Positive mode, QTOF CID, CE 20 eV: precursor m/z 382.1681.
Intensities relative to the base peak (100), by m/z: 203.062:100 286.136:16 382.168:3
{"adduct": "[M+H]+", "formula": "C20H20FN5O2", "fragments": "286.136 C16H17FN3O+; 203.062 C11H8FN2O+", "smiles": "Cc1c(C(=O)N2CCC(Oc3cnccn3)CC2)cnn1-c1ccccc1F"}
